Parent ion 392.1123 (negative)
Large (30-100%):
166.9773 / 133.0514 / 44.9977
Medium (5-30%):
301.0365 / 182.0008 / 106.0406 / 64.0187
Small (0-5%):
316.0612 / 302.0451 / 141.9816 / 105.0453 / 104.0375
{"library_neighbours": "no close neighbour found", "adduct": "[M+HCOO]-", "formula": "C16H18ClN5O2", "fragments": "182.0008 C8H5ClNO2-; 133.0514 C6H5N4-", "smiles": "O(C)c1cc(CNc2ccc3nc(C)nn3n2)cc(Cl)c1OCC", "name": "N-[(3-chloro-4-ethoxy-5-methoxyphenyl)methyl]-2-methyl-[1,2,4]triazolo[1,5-b]pyridazin-6-amine", "instrument": "Orbitrap ID-X", "collision_energy": "60% (normalized)"}
